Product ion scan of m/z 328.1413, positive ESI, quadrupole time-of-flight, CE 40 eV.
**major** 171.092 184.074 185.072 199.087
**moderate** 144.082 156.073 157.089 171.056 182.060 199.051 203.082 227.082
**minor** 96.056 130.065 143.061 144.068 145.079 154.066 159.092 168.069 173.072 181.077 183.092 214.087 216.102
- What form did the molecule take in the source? [M+H]+
- Any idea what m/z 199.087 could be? C12H11N2O+
- Loss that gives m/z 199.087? C4H7N3O2
- Suggest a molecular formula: C16H17N5O3
- What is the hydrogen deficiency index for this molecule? 11
- Which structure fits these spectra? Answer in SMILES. COC(=O)c1c(NC(=O)C(C)n2cncn2)c2ccccc2n1C
